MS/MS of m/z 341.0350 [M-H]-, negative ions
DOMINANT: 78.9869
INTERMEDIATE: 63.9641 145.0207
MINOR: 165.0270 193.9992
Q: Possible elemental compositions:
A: C18H7ClN6 (+0.6 ppm), C15H16ClFN2S2 (-1.4 ppm), C12H14ClF3N2O2S (+1.8 ppm); 126 CHNOPSFCl formulas within 10 ppm
Q: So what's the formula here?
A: C12H14ClF3N2O2S
Q: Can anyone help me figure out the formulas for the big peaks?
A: 165.0270 C8H3F2N2-, 78.9869 CH3O2S-, 63.9641 O2S-
Q: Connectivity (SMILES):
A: CC(Nc1ncc(C(F)(F)F)cc1Cl)C1(S(C)(=O)=O)CC1
Q: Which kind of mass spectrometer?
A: Bruker timsTOF Pro 2
Q: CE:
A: 60 eV
Q: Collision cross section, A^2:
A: 167.9
